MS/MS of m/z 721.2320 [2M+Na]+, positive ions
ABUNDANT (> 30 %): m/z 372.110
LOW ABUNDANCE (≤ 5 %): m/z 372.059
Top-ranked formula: C15H19N5O3S
Major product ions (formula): 372.110 C15H19N5NaO3S+
Which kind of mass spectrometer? Bruker timsTOF Pro 2
CE: 60 eV
Collision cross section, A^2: 251.0
